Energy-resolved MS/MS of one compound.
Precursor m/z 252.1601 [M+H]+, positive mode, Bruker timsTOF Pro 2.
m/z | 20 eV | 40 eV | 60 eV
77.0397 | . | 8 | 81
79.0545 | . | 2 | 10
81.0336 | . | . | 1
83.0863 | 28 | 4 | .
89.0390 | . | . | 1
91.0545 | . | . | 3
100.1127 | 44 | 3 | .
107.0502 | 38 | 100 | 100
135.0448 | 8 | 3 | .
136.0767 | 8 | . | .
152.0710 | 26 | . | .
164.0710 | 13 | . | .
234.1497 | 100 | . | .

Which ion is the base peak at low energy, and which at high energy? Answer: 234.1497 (C14H20NO2+) and 107.0502 (C7H7O+), respectively.
Q: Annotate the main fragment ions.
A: 234.1497 C14H20NO2+, 164.0710 C9H10NO2+, 152.0710 C8H10NO2+, 107.0502 C7H7O+, 100.1127 C6H14N+, 83.0863 C6H11+, 79.0545 C6H7+, 77.0397 C6H5+
Q: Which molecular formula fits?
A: C14H21NO3
Q: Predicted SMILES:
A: C(C(=O)NCCC(O)C(C)C)c1cccc(O)c1
